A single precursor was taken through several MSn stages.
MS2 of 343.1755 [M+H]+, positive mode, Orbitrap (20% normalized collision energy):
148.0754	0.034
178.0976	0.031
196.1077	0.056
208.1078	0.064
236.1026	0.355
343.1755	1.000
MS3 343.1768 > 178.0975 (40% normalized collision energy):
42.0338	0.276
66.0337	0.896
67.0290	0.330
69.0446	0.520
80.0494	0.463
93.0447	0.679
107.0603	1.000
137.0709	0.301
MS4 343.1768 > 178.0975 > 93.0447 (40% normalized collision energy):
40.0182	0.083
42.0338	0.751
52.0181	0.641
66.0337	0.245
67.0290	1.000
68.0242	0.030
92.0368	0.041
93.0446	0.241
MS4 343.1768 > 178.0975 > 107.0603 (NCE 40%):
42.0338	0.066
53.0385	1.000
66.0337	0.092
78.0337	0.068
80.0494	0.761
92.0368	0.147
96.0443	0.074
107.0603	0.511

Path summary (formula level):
C18H23N4O3+ -(C9H11NO2)-> C9H12N3O+ -(C4H7NO)-> C5H5N2+
C18H23N4O3+ -(C9H11NO2)-> C9H12N3O+ -(C3H5NO)-> C6H7N2+
- Formula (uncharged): C18H22N4O3
- Compound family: Anilides
- Which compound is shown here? N-METHYL-2-[4-METHYL-2-(MORPHOLIN-4-YL)-6-OXO-1,6-DIHYDROPYRIMIDIN-1-YL]-N-PHENYLACETAMIDE
- Structure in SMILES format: Cc1cc(=O)n(CC(=O)N(C)c2ccccc2)c(N2CCOCC2)n1
